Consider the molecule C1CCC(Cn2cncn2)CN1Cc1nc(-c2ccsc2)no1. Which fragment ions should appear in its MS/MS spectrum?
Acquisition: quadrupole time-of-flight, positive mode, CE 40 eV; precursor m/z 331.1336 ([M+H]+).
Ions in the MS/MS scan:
* 110.098(154) <C7H12N+>
* 136.088(166) <C7H10N3+>
* 137.018(35) <C6H5N2S+>
* 179.130(999) <C9H15N4+>
